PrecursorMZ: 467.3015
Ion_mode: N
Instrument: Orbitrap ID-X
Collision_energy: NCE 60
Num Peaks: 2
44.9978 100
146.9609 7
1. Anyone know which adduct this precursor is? [M+HCOO]-
2. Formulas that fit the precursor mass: C25H42O5 (+0.2 ppm), C18H42N6O3S (-1.5 ppm), C22H43FO6 (-2.5 ppm), C26H43FOS (+3.4 ppm), C18H40ClFN8 (-3.7 ppm); 15 CHNOPSFCl formulas within 5 ppm
3. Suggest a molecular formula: C25H42O5
4. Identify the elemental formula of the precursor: C26H43O7-
5. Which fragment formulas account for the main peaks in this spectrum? 44.9978 CHO2-
6. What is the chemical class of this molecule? Bile acids, alcohols and derivatives
7. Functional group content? ester, alcohol, methoxy, steroid-type tetracycle
8. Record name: Methyl cholate
9. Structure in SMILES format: C1CC2C3C(O)CC4CC(O)CCC4(C)C3CC(O)C2(C)C1C(C)CCC(=O)OC
10. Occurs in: Pimelobacter simplex
